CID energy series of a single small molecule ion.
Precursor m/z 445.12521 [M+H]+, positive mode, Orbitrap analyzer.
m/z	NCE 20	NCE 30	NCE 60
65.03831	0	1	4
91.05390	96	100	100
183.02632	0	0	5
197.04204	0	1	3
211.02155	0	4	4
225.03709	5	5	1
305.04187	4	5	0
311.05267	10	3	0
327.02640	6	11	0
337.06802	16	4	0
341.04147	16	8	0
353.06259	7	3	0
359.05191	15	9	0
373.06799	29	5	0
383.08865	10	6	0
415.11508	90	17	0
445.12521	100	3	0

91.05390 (C7H7+) becomes the base peak at high energy, while 445.12521 (C22H25N2O4S2+) holds that role at low energy.
{"formula": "C22H24N2O4S2", "smiles": "CCC1(C)Cc2c(sc3nc(SCC(=O)OC)n(Cc4ccccc4)c(=O)c23)CO1"}
